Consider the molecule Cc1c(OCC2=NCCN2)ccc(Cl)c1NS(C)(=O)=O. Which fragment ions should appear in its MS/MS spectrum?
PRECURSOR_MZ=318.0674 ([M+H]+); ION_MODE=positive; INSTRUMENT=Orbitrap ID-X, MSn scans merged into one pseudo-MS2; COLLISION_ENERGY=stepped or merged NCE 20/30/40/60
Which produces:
strong (>30%): 84.068 239.082
medium (5-30%): 44.049 55.041 186.103 195.032 196.040 202.097 203.105 209.048 222.080 318.068
